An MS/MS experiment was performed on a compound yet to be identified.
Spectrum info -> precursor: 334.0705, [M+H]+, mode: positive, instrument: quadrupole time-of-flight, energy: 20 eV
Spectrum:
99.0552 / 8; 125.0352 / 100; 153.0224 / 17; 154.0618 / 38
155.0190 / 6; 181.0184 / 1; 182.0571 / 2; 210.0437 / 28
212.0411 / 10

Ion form [M+H]+; neutral M computed as 334.0705 - 1.0073 = 333.0632.
Elemental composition C14H12ClN5O3 (+1.1 ppm, RDBE 11), picked from 86 formulas within 10 ppm.
Formulas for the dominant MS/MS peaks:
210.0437 C9H9ClN3O+, loss of C5H4N2O2
154.0618 C6H8N3O2+, loss of C8H5ClN2O
153.0224 C7H6ClN2+, loss of C7H7N3O3
125.0352 C5H5N2O2+, loss of C9H8ClN3O
99.0552 C4H7N2O+, loss of C10H6ClN3O2
Substructure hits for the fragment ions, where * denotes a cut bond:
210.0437 *NCc1nc(-c2ccc(Cl)cc2)no1
154.0618 *CNC(=O)Nc1cc(C)on1
125.0352 *C(=O)Nc1cc(C)on1
99.0552 *Nc1cc(C)on1
The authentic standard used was 1-{[3-(4-chlorophenyl)-1,2,4-oxadiazol-5-yl]methyl}-3-(5-methyl-1,2-oxazol-3-yl)urea, C14H12ClN5O3, SMILES Cc1cc(NC(=O)NCc2nc(-c3ccc(Cl)cc3)no2)no1.
